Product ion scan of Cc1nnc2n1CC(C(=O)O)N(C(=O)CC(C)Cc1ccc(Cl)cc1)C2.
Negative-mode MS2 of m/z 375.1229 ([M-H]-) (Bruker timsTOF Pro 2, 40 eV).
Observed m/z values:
strong (>30%): 137.0834 [C6H9N4-] 236.0845 [C13H15ClNO-] 84.0458 [C4H6NO-]
medium (5-30%): 95.0490 [C6H7O-]
weak (<5%): 135.0655 181.0734 [C7H9N4O2-] 82.0408 [C3H4N3-]
Ion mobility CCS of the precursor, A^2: 191.7
